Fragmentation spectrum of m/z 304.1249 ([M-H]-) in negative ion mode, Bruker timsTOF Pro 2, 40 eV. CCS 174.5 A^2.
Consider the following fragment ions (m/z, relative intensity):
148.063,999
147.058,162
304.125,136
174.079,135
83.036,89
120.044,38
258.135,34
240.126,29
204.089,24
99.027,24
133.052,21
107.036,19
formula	C14H19N5OS
name	5-methyl-N-{6-oxa-2-thiaspiro[4.5]decan-9-yl}-[1,2,4]triazolo[1,5-a]pyrimidin-7-amine
smiles	Cc1cc(NC2CCOC3(CCSC3)C2)n2ncnc2n1
